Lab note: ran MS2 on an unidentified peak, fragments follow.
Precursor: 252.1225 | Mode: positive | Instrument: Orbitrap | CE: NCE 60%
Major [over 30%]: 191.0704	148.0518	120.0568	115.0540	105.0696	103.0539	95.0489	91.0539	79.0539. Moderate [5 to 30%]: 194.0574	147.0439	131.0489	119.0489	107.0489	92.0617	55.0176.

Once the [M+H]+ adduct is accounted for, M = 252.1225 - 1.0073 = 251.1152 Da.
Formula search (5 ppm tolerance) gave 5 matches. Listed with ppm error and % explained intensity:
C7H18N5O3P +2.0 ppm, 65%
C13H17NO4 -2.1 ppm, 100%
C14H18FNS +3.3 ppm, 49%
Most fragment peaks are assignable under C13H17NO4, so it is kept (-2.1 ppm, RDBE 6).
Top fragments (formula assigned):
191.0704 C11H11O3+, loss of C2H7NO
148.0518 C9H8O2+, loss of C4H10NO2
120.0568 C8H8O+, loss of C5H10NO3
115.0540 C9H7+, loss of C4H11NO4
105.0696 C8H9+, loss of C5H9NO4
103.0539 C8H7+, loss of C5H11NO4
95.0489 C6H7O+, loss of C7H11NO3
91.0539 C7H7+, loss of C6H11NO4; benzyl/tropylium
79.0539 C6H7+, loss of C7H11NO4
Best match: Alibendol (C13H17NO4), SMILES C=CCc1cc(OC)c(O)c(C(=O)NCCO)c1
Compound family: Benzenoids > Benzene and substituted derivatives > Benzoic acids and derivatives
